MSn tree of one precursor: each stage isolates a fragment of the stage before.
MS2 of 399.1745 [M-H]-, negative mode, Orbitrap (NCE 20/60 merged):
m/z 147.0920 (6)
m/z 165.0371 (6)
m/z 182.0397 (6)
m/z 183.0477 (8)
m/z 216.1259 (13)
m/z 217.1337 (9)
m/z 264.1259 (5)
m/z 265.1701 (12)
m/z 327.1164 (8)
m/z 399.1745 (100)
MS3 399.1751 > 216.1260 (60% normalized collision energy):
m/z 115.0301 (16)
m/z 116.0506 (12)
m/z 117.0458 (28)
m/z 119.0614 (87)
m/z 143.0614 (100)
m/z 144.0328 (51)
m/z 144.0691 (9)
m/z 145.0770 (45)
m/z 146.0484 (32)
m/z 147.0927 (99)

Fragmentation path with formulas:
C22H27N2O3S- -(C9H11O2S)-> C13H16N2O-
Anyone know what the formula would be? C22H28N2O3S
Predicted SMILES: Cc1cc(C)c(S(=O)(=O)Nc2ccc3c(c2)N(C(=O)C(C)C)CCC3)cc1C
